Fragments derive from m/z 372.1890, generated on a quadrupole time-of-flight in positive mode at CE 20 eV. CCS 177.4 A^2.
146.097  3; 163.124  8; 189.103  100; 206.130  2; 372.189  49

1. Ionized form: [M+H]+
2. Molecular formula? C21H23F2N3O
3. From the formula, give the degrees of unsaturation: 11
4. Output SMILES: O=C(NCC1(c2ccc(F)cc2F)CC1)N1CCC(c2ccccn2)CC1
5. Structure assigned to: N-{[1-(2,4-difluorophenyl)cyclopropyl]methyl}-4-(pyridin-2-yl)piperidine-1-carboxamide
